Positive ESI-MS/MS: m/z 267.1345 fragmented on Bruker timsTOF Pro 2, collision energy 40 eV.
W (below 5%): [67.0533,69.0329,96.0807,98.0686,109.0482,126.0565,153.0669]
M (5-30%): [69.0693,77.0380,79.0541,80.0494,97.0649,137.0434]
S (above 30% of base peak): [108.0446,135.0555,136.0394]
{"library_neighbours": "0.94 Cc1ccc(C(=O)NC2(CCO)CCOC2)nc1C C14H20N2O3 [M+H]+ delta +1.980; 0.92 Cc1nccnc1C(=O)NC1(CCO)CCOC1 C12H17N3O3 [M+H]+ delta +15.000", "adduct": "[M+H]+", "formula": "C13H18N2O4", "fragments": "136.0394 C7H6NO2+, 135.0555 C7H7N2O+, 108.0446 C6H6NO+", "smiles": "Cc1cnc(C(=O)NC2(CCO)CCOC2)c(O)c1"}
